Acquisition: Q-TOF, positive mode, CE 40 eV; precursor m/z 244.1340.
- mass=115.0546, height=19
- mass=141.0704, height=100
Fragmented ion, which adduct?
[M+H]+
Elemental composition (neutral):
C15H17NO2
What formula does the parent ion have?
C15H18NO2+
Determine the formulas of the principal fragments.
141.0704 C11H9+
Which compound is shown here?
2-{ethyl[(naphthalen-2-yl)methyl]amino}acetic acid
Proposed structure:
CCN(CC(=O)O)Cc1ccc2ccccc2c1
